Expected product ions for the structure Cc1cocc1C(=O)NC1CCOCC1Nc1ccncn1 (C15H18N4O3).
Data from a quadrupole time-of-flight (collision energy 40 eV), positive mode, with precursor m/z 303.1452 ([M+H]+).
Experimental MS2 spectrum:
109.0290;1000 <C6H5O2+>, 96.0563;379 <C4H6N3+>, 178.0979;319 <C9H12N3O+>, 108.0562;222 <C5H6N3+>, 83.0499;152 <C5H7O+>, 150.0667;146 <C7H8N3O+>, 148.0875;94 <C8H10N3+>, 122.0721;85 <C6H8N3+>, 160.0874;63 <C9H10N3+>, 95.0611;36 <C5H7N2+>, 81.0456;26 <C4H5N2+>
CCS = 174.8
